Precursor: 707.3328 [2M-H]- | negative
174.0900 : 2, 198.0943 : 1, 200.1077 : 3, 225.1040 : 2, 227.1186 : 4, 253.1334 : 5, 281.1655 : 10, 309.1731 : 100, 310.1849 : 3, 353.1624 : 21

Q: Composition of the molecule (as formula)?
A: C19H22N4O3
Q: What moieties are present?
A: carboxylic acid; amide; benzene ring; piperidine
Q: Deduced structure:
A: C1CC(c2ccc(C(=O)N3CCC(n4cc(C(=O)O)nn4)CC3)cc2)C1
Q: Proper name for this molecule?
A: 1-[1-(4-cyclobutylbenzoyl)piperidin-4-yl]-1H-1,2,3-triazole-4-carboxylic acid
Q: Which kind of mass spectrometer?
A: Bruker timsTOF Pro 2
Q: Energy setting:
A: 20/40/60 eV combined
Q: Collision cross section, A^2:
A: 281.7
